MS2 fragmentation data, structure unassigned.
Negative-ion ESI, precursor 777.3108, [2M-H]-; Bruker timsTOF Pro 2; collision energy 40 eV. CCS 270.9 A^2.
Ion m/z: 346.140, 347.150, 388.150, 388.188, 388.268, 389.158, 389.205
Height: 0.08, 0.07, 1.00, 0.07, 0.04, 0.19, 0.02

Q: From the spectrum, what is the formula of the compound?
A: C19H23N3O6
Q: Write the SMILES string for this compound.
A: c1cccc2c1C(=O)N(CC(=O)N1CCOC(CN(CC(=O)O)C(C)=O)C1)C2
